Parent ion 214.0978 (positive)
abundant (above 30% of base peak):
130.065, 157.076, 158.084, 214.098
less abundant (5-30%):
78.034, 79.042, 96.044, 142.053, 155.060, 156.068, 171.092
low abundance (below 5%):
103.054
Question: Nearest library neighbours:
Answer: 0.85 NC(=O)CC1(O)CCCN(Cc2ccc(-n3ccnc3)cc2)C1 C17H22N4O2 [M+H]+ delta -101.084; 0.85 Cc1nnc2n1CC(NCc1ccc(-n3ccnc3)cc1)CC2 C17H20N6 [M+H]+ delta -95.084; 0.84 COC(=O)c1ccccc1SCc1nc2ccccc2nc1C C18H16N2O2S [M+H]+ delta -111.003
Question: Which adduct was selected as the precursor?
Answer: [M+H]+
Question: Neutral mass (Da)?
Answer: 213.0902
Question: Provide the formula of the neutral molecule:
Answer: C12H11N3O
Question: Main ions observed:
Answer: 158.084 C10H10N2+; 157.076 C10H9N2+; 156.068 C10H8N2+
Question: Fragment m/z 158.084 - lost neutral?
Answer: C2H2NO
Question: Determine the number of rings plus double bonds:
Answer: 9
Question: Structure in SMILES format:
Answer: c12cc(-c3ccncc3)[nH]c1CCNC2=O
Question: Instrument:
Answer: Orbitrap ID-X, MSn scans merged into one pseudo-MS2
Question: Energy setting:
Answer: NCE 20/40/45/60 merged
